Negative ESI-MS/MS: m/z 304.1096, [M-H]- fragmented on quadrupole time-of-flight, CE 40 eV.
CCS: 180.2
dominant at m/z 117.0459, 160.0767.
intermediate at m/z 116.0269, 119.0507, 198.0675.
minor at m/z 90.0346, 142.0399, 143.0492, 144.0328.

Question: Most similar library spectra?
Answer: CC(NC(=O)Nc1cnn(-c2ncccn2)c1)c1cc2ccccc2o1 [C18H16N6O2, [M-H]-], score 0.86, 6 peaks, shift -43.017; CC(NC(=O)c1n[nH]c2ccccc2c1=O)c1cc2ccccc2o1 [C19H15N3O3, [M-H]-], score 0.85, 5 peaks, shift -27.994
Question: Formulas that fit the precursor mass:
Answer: C18H15N3O2 (+1.5 ppm), C8H21F2N5OS2 (+4.3 ppm), C9H18F3N3O5 (-9.8 ppm); 39 CHNOPSFCl formulas within 10 ppm
Question: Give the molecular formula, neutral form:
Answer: C18H15N3O2
Question: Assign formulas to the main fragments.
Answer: 160.0767 C10H10NO-, 119.0507 C8H7O-, 117.0459 C7H5N2-
Question: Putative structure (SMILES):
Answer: CC(NC(=O)c1n[nH]c2ccccc12)c1cc2ccccc2o1
